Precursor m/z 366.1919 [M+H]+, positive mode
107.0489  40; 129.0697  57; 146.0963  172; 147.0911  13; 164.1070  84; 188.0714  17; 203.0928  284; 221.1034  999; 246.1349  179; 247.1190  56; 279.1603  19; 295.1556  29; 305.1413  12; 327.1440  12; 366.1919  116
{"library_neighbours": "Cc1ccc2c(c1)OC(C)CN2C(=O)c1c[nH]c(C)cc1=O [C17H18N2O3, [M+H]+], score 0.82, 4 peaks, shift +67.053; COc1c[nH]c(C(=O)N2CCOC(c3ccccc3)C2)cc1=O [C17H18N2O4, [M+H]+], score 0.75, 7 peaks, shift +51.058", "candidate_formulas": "C15H24ClN9 (+0.8 ppm), C20H23N5O2 (-1.5 ppm), C17H24FN5O3 (-4.6 ppm); 21 CHNOPSFCl formulas within 5 ppm", "formula": "C20H23N5O2", "fragments": "246.1349 C12H16N5O+; 203.0928 C10H11N4O+; 146.0963 C10H12N+", "smiles": "Cc1nn(C)c(C)c1-c1cc(C(=O)N2CCOC(c3ccccc3)C2)[nH]n1", "instrument": "Orbitrap ID-X", "collision_energy": "30% (normalized)"}
